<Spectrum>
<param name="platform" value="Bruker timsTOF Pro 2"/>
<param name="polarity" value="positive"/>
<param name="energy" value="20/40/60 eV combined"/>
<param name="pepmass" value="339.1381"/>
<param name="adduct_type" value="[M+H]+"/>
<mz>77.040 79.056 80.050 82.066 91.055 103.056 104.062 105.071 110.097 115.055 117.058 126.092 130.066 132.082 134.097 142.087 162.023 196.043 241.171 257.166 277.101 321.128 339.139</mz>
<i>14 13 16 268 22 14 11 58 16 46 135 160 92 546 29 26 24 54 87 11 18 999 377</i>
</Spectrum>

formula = C16H22N2O4S
smiles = O=C(O)CCC1CCN(S(=O)(=O)N2CCc3ccccc3C2)C1
name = 3-[1-(1,2,3,4-tetrahydroisoquinoline-2-sulfonyl)pyrrolidin-3-yl]propanoic acid
